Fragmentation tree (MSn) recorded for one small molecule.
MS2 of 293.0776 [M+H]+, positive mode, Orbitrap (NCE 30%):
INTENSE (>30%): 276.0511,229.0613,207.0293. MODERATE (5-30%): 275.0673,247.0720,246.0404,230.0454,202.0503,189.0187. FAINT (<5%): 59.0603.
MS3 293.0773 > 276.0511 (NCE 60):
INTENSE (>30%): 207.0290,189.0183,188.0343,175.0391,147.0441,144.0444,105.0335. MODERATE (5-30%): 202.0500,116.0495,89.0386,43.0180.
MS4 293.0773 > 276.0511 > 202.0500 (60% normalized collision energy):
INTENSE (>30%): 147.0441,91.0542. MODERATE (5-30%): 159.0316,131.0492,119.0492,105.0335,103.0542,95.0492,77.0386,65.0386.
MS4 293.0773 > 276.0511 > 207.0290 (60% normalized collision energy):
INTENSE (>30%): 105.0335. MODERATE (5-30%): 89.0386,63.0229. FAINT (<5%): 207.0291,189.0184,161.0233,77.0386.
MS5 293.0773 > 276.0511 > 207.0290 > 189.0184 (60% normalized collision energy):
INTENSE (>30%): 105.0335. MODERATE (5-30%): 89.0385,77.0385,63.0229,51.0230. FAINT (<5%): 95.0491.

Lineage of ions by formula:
C13H13N2O6+ -(H3N)-> C13H10NO6+ -(C2H2O3)-> C11H8NO3+
Molecular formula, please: C13H12N2O6. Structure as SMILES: NC(CNC(=O)c1cc2ccc(O)cc2oc1=O)C(=O)O. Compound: HADA.
